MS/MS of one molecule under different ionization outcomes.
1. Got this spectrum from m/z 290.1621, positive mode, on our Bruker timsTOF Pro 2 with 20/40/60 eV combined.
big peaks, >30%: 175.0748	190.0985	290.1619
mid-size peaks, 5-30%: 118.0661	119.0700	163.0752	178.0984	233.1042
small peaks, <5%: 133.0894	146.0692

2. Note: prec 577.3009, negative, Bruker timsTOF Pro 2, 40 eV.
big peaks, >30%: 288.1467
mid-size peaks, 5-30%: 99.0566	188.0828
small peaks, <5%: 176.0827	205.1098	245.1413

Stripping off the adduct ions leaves 289.1548 from 290.1621 as [M+H]+; 289.1541 from 577.3009 as [2M-H]-.
Give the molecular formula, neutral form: C14H19N5O2. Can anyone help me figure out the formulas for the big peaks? from the [M+H]+ precursor, 233.1042 C11H13N4O2+, 190.0985 C10H12N3O+, 178.0984 C9H12N3O+. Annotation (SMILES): Cc1nc2c(c(C)c1CNC(=O)NC1CC1)c(=O)[nH]n2C.
